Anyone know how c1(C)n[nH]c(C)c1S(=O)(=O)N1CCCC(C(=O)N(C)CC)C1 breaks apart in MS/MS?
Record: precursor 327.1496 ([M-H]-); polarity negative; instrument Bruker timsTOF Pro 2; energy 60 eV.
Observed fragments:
94.0544	100	C5H6N2-
95.0642	3
110.0486	19
158.0174	5
Ion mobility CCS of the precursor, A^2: 171.5
